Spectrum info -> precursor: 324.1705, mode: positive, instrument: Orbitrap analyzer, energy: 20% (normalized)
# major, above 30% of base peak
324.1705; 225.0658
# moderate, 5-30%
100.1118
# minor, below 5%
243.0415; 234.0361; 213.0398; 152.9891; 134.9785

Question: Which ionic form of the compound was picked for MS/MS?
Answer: [M+H]+
Question: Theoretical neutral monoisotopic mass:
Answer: 323.1634
Question: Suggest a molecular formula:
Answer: C19H21N3O2
Question: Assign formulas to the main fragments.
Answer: 225.0658 C13H9N2O2+, 100.1118 C6H14N+
Question: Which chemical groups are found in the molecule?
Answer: amide; benzene ring; pyridine
Question: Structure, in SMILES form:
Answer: C1CCC(NC(=O)c2ccccc2NC(=O)c2ccncc2)CC1
Question: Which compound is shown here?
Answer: N-[2-(cyclohexylcarbamoyl)phenyl]pyridine-4-carboxamide
